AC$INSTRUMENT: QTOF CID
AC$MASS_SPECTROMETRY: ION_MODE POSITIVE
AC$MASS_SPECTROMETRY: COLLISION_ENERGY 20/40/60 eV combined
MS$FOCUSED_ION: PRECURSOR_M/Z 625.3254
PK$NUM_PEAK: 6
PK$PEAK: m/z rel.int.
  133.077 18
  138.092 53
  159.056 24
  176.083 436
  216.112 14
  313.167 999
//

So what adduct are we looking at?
[2M+H]+
Monoisotopic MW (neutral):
312.1586
Formula:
C17H20N4O2
Which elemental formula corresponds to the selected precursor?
C34H41N8O4+
Formula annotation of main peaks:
313.167 C17H21N4O2+, 176.083 C9H10N3O+, 138.092 C8H12NO+
Putative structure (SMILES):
Cc1noc(C)c1C(C)(C)NC(=O)c1ccc2c(c1)ncn2C
